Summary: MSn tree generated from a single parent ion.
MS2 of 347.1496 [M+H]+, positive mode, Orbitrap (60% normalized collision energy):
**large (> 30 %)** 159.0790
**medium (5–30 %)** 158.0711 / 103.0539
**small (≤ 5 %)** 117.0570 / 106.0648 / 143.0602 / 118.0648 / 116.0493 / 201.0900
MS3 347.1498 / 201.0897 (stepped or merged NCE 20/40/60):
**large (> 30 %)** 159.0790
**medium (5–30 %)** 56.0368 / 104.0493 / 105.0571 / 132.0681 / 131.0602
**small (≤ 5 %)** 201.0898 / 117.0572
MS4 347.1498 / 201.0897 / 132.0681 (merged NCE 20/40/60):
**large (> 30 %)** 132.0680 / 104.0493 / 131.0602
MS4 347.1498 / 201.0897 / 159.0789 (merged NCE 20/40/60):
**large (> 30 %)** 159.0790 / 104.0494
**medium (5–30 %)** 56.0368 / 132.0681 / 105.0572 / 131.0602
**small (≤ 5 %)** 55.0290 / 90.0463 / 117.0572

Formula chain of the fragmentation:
C20H19N4O2+, minus C9H8NO gives C11H11N3O+, minus C3H3NO gives C8H8N2+
C20H19N4O2+, minus C9H8NO gives C11H11N3O+, minus C2H2O gives C9H9N3+
Formula: C20H18N4O2
Smiles: CC(=O)N1c2nc(-c3ccccc3)cn2N(C(C)=O)C1c1ccccc1
